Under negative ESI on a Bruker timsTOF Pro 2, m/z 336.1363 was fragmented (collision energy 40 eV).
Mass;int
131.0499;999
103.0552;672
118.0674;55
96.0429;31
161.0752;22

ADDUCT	[M-H]-
NEUTRAL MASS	337.1426
PRECURSOR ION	C19H18N3O3-
FORMULA	C19H19N3O3
RDBE	12
NAME	N-{1-[4-(carbamoylamino)phenyl]ethyl}-3-methyl-1-benzofuran-2-carboxamide
SMILES	Cc1c(C(=O)NC(C)c2ccc(NC(N)=O)cc2)oc2ccccc12
